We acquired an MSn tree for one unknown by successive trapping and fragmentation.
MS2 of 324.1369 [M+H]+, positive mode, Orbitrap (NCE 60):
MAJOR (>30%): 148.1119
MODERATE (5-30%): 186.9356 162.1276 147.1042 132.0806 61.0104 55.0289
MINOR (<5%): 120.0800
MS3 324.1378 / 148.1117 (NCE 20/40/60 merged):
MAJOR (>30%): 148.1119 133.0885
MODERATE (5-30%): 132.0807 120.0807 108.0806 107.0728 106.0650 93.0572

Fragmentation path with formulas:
C15H22N3O3S+, minus C5H8N2O3S gives C10H14N+
1. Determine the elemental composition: C15H21N3O3S
2. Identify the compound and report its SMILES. Cc1onc(N)c1S(=O)(=O)N(C)c1ccc(C(C)(C)C)cc1
